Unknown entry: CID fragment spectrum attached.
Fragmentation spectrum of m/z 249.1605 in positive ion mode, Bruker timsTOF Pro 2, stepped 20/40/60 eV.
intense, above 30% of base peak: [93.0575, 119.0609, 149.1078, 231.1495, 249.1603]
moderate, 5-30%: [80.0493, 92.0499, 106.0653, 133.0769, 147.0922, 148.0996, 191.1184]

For [M+H]+ the neutral molecule weighs 249.1605 - 1.0073 = 248.1532.
Of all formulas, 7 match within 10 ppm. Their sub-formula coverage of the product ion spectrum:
C7H20N8S +0.2 ppm, 28%
C14H20N2O2 +3.0 ppm, 100%
C7H17FN8O +9.2 ppm, 74%
C14H20N2O2 accounts for the largest share of fragment intensity and is selected (+3.0 ppm, RDBE 6).
Taking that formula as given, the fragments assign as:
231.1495 C14H19N2O+, loss of water (H2O)
191.1184 C11H15N2O+, loss of C3H6O
149.1078 C9H13N2+, loss of C5H8O2
147.0922 C9H11N2+, loss of C5H10O2
119.0609 C7H7N2+, loss of C7H14O2
106.0653 C7H8N+, loss of C7H13NO2
93.0575 C6H7N+, loss of C8H14NO2
92.0499 C6H6N+, loss of C8H15NO2
80.0493 C5H6N+, loss of C9H15NO2
Explained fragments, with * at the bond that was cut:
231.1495 *C(C)(C)CC(=O)N(Cc1ccncc1)C1CC1
191.1184 *CC(=O)N(Cc1ccncc1)C1CC1
149.1078 *N(Cc1ccncc1)C1CC1
147.0922 *N(Cc1ccncc1)C1CC1
Solution: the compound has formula C14H20N2O2 and SMILES CC(C)(O)CC(=O)N(Cc1ccncc1)C1CC1.
